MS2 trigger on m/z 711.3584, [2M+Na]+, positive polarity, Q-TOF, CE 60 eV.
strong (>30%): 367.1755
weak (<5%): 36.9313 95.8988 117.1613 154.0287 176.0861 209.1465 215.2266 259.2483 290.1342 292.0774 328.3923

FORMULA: C18H24N4O3
SMILES: CCN1C(=O)CCC(C(=O)NCCc2ccco2)C1c1nccn1C
NAME: (2S,3S)-1-ethyl-N-[2-(furan-2-yl)ethyl]-2-(1-methyl-1H-imidazol-2-yl)-6-oxopiperidine-3-carboxamide
